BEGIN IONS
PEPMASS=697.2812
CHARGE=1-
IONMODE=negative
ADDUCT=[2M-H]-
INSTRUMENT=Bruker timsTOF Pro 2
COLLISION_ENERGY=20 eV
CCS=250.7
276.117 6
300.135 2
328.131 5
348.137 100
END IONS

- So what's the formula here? C17H20FN3O4
- In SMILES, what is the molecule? Cc1nn(C(C)C)cc1C(=O)Nc1ccc(OC(C)C(=O)O)c(F)c1
- Library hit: 2-{2-fluoro-4-[3-methyl-1-(propan-2-yl)-1H-pyrazole-4-amido]phenoxy}propanoic acid
